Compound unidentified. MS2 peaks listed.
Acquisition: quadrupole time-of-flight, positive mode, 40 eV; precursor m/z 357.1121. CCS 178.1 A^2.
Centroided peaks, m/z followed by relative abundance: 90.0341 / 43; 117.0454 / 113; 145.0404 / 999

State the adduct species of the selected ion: [M+H]+. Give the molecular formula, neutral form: C18H17ClN4O2. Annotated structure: O=C(Nc1cccc(Cl)c1N1CCOCC1)c1cccc2cn[nH]c12.
